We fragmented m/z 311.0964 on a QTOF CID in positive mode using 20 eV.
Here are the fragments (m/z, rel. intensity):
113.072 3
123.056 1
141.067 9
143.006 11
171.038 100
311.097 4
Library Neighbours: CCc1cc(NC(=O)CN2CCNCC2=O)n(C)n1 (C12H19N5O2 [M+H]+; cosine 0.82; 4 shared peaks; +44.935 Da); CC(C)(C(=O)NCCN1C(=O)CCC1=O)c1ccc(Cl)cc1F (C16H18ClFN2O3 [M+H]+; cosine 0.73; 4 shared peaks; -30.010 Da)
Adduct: [M+H]+
Neutral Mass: 310.0884
Formula: C15H16ClFN2O2
Precursor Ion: C15H17ClFN2O2+
Smiles: Cc1noc(C)c1NC(=O)C(C)(C)c1cccc(Cl)c1F
